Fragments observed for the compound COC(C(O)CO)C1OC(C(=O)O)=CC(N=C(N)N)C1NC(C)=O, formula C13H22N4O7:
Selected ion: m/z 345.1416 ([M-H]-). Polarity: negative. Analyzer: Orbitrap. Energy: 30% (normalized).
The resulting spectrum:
> 30 %	58.0293 [C2H4NO-] 126.0554 [C6H8NO2-] 136.0509 [C6H6N3O-] 138.0554 [C7H8NO2-] 150.0552 [C8H8NO2-] 167.0579 180.0658 [C9H10NO3-] 191.0930
